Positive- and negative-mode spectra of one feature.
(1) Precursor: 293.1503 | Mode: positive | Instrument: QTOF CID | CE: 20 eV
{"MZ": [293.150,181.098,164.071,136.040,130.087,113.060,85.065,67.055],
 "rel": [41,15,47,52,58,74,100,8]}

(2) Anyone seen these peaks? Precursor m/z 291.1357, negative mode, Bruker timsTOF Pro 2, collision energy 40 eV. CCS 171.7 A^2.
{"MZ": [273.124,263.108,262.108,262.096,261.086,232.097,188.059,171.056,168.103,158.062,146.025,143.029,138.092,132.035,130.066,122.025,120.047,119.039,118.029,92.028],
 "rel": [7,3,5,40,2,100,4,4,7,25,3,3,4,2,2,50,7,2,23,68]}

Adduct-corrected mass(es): 292.1430 from 293.1503 as [M+H]+, 292.1430 from 291.1357 as [M-H]-.
FORMULA	C15H20N2O4
FRAGMENTS	from the [M+H]+ precursor, 164.071 C9H10NO2+, 136.040 C7H6NO2+, 130.087 C6H12NO2+, 113.060 C6H9O2+, 85.065 C5H9O+
NAME	N-[1-(3-nitrophenyl)propyl]oxane-4-carboxamide
SMILES	C1CC(C(=O)NC(CC)c2cccc([N+](=O)[O-])c2)CCO1
